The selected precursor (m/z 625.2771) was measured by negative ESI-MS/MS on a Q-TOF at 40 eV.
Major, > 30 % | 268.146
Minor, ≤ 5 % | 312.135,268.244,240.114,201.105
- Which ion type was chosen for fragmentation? [2M-H]-
- Composition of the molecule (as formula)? C17H19N3O3
- What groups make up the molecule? carboxylic acid; amide; benzene ring; pyrazole
- Identify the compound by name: 2-[3-(3-cyclopropyl-1-ethyl-1H-pyrazole-4-amido)phenyl]acetic acid
- What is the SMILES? c1(C(=O)Nc2cccc(CC(=O)O)c2)cn(CC)nc1C1CC1
